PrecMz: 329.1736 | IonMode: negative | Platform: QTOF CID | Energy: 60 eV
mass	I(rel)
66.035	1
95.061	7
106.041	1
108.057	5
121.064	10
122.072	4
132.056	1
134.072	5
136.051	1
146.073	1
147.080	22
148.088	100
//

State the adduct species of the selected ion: [M-H]-
What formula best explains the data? C16H22N6O2
Structure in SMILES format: C1CC(c2nc(C3CC3)n[nH]2)OC1CNC(=O)c1cn(C)nc1C
Name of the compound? N-{[(2R,5S)-5-(3-cyclopropyl-1H-1,2,4-triazol-5-yl)oxolan-2-yl]methyl}-1,3-dimethyl-1H-pyrazole-4-carboxamide
